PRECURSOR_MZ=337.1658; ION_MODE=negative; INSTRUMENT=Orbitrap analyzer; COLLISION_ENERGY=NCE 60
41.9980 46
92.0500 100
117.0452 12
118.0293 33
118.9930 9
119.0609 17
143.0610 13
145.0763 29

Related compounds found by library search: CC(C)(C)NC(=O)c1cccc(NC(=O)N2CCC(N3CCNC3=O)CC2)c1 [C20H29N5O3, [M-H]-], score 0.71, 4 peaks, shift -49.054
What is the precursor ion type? [M-H]-
Computed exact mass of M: 338.1743
Which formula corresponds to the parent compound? C19H22N4O2
Which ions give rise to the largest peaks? 145.0763 C9H9N2-, 119.0609 C7H7N2-, 118.0293 C7H4NO-, 92.0500 C6H6N-, 41.9980 CNO-
Informative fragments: 41.9980 = cyanate
Substructure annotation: amide; urea; benzene ring; pyridine; pyrrolidine
Enter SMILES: CCNC(=O)c1ccc(NC(=O)N2CCCC2c2cccnc2)cc1
